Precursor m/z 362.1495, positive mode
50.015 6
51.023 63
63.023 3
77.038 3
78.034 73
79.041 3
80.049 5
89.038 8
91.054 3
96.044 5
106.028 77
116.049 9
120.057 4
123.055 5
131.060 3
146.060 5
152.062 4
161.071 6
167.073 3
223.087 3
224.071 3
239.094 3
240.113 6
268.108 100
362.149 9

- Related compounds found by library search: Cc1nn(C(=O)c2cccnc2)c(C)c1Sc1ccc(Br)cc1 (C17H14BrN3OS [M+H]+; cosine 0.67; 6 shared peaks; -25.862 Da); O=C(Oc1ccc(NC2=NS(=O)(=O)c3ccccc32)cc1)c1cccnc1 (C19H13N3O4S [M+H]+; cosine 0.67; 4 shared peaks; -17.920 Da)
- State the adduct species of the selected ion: [M+H]+
- From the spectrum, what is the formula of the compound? C21H19N3O3
- Substructures: amide; methoxy; benzene ring; pyridine
- Which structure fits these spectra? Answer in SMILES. COc1ccc(C=NNC(=O)c2cccnc2)cc1COc1ccccc1
- Which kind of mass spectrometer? Orbitrap ID-X, MSn scans merged into one pseudo-MS2
- CE: merged NCE 20/30/40/60
